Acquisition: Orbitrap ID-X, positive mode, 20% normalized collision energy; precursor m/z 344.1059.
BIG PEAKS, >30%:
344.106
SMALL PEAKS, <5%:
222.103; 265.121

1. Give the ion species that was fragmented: [M+H]+
2. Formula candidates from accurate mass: C17H17N3O3S (-1.3 ppm), C11H19ClF5NO3 (+3.7 ppm), C14H18FN3O4S (-4.6 ppm); 39 CHNOPSFCl formulas within 5 ppm
3. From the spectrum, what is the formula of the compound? C17H17N3O3S
4. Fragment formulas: 222.103 C14H12N3+
5. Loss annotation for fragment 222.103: C3H6O3S
6. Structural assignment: CS(=O)(=O)CC(=O)NCc1ccc(-n2cnc3ccccc32)cc1
